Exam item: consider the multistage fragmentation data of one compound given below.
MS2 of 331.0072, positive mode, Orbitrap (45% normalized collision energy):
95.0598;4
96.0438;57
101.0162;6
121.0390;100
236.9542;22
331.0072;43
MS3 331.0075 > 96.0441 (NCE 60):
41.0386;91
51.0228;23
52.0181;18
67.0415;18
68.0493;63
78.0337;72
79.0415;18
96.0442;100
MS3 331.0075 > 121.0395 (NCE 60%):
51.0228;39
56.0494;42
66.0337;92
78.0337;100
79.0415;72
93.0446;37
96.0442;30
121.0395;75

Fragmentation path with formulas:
C15H12BrN2O2+ -(C9H7BrO)-> C6H5N2O+
1. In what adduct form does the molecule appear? [M+H]+
2. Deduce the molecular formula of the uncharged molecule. C15H11BrN2O2
3. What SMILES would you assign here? N(C(=O)c1oc2ccc(Br)cc2c1C)c1cccnc1
